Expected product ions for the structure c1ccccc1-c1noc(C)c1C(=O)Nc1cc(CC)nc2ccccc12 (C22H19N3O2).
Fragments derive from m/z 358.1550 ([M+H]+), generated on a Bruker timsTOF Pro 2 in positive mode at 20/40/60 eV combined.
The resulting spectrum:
77.0386 20
116.0499 14
144.0451 100
158.0842 10
159.0682 6
173.1078 27
174.0938 25
184.0636 10
199.0871 36
358.1559 97
